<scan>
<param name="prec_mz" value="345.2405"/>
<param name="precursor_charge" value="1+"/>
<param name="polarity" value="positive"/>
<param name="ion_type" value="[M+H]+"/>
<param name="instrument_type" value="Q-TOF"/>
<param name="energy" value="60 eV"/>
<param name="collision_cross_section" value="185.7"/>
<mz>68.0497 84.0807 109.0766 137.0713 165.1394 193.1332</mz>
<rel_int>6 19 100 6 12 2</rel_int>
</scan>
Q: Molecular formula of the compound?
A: C18H28N6O
Q: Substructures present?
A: amide, piperidine, pyrazole
Q: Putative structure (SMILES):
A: Cc1nn(CC(C)C)c(C)c1CC(=O)N1CCCC(n2cncn2)C1
